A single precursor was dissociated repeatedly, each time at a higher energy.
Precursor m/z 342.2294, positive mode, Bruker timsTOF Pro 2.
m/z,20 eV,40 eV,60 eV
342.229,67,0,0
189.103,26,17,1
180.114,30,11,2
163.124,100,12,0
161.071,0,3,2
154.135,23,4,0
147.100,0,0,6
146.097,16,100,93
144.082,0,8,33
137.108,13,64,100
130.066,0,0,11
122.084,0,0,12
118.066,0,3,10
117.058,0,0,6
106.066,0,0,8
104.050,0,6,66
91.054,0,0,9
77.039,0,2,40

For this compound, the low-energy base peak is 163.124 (C10H15N2+) and the high-energy base peak is 137.108 (C8H13N2+).
- Name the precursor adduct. [M+H]+
- What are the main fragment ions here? 189.103 C11H13N2O+; 180.114 C9H14N3O+; 163.124 C10H15N2+; 154.135 C8H16N3+; 146.097 C10H12N+; 144.082 C10H10N+; 137.108 C8H13N2+; 130.066 C9H8N+
- Formula: C19H27N5O
- Tentative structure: Cc1nn(C)c(C)c1CCNC(=O)NC1CCN(c2ccccc2)C1
